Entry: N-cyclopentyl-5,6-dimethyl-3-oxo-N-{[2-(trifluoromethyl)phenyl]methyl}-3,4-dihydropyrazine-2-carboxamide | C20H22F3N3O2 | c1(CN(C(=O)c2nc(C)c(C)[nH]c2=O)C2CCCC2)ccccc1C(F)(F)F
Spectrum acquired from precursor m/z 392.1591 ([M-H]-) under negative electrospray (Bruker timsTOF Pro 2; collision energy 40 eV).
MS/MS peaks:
Big peaks [30-100%]: 122.048; 263.072; 305.078. Mid-size peaks [5-30%]: 123.055; 151.051; 280.082; 283.076; 284.083; 323.088; 374.147; 392.158. Small peaks [0-5%]: 219.114.
